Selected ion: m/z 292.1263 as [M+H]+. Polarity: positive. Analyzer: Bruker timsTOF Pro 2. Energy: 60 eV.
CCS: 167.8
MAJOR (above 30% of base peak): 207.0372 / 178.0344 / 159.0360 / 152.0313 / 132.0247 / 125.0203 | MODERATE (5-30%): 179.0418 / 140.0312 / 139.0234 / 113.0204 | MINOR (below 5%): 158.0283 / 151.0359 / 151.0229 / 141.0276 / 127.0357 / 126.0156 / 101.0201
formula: C15H15F2N3O
smiles: O=C(NC1CCCC1)c1ccn(-c2ccc(F)cc2F)n1
